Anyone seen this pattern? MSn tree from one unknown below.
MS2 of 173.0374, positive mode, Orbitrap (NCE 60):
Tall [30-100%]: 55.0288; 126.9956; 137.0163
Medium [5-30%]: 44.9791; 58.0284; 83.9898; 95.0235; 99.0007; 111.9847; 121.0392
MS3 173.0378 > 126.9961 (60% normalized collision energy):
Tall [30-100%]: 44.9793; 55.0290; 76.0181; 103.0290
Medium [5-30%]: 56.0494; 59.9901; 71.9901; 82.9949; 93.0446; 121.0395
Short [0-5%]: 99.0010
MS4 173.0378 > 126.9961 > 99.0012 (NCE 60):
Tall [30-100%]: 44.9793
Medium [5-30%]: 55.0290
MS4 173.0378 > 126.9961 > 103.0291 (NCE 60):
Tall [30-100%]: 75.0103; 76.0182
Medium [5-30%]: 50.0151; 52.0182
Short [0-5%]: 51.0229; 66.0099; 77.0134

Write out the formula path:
C6H9N2O2S+ -(C2H6O)-> C4H3N2OS+ -(CO)-> C3H3N2S+
1. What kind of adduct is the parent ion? [M+H]+
2. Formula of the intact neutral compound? C6H8N2O2S
3. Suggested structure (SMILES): CCNc1scnc1C(=O)O
